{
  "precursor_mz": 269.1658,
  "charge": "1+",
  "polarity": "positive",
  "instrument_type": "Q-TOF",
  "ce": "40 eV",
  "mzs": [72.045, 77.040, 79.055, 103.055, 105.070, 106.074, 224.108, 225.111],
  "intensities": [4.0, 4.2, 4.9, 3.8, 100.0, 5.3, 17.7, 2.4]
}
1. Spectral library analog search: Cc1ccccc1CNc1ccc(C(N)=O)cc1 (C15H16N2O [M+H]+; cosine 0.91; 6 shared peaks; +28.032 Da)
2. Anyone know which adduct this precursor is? [M+H]+
3. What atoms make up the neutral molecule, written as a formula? C17H20N2O
4. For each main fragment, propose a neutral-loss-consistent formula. 224.108 C15H14NO+, 105.070 C8H9+, 79.055 C6H7+, 77.040 C6H5+, 72.045 C3H6NO+
5. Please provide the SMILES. c1cc(NCc2cccc(C)c2)ccc1C(=O)N(C)C
